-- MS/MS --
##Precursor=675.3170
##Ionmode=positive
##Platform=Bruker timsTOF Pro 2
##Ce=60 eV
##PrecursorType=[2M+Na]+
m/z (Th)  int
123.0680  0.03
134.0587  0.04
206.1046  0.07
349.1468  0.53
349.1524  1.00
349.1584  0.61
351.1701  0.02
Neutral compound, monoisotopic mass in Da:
326.1630
Elemental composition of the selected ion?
C38H44N4NaO6+
Peak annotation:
349.1524 C19H22N2NaO3+; 134.0587 C6H9NNaO+
Write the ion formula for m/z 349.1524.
C19H22N2NaO3+
Molecular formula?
C19H22N2O3
Rings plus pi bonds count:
10
Groups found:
amide; lactam; benzene ring
Annotation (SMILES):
O=C(CCOc1ccc2ccccc2c1)NC1CCCCNC1=O
